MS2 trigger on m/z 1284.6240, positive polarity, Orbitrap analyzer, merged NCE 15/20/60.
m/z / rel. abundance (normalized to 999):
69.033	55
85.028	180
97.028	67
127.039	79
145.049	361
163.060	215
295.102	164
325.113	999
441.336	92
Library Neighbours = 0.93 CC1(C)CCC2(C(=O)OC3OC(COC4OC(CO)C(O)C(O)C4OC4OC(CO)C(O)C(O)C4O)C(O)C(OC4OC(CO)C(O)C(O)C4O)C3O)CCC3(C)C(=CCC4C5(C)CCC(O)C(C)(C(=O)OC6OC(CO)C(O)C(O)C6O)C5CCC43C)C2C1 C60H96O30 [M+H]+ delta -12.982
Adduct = [M+NH4]+
Formula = C59H94O29
Fragments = 325.113 C12H21O10+; 295.102 C11H19O9+; 163.060 C6H11O5+; 145.049 C6H9O4+; 85.028 C4H5O2+
Class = Prenol lipids / Terpene glycosides
Smiles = CC1(C)CCC2(C(=O)OC3OC(COC4OC(CO)C(O)C(O)C4OC4OC(CO)C(O)C(O)C4O)C(O)C(OC4OC(CO)C(O)C(O)C4O)C3O)CCC3(C)C(=CCC4C5(C)CCC(OC6OCC(O)C(O)C6O)C(C)(C(=O)O)C5CCC43C)C2C1
Reported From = Dianthus versicolor, Dianthus japonicus, Dianthus chinensis
